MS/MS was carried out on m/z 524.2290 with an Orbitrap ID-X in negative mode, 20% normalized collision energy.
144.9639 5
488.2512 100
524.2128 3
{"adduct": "[M+Cl]-", "candidate_formulas": "C25H31N9O2 (-1.0 ppm), C16H40ClN9O4S (-3.4 ppm), C20H39F3N3O5P (+3.4 ppm), C23H39NO10 (+4.5 ppm); 79 CHNOPSFCl formulas within 5 ppm", "formula": "C25H31N9O2", "neutral_losses": "ClH (hydrogen chloride) to 488.2512", "groups": "amide; methoxy; tertiary amine; benzene ring; indole; piperazine; pyrazole", "name": "golidocitinib", "smiles": "COc1nn(C)cc1Nc1nccc(-c2c[nH]c3c(NC(=O)C(C)N4CCN(C)CC4)cccc23)n1"}
